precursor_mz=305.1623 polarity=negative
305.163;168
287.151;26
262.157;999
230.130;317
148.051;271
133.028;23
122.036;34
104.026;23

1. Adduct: [M-H]-
2. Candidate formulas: C15H22N4O3 (+1.3 ppm), C10H22F4N4O2 (+5.5 ppm), C14H26O7 (+5.6 ppm), C12H26N4O3S (-9.8 ppm); 15 CHNOPSFCl formulas within 10 ppm
3. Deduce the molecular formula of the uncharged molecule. C15H22N4O3
4. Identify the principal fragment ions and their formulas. 262.157 C14H20N3O2-; 230.130 C13H16N3O-; 148.051 C7H6N3O-
5. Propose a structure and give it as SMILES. CCC1(CC)C(NC(=O)c2nccnc2C(N)=O)CC1OC
6. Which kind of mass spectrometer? Bruker timsTOF Pro 2
7. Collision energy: 20 eV
8. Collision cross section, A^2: 176.1
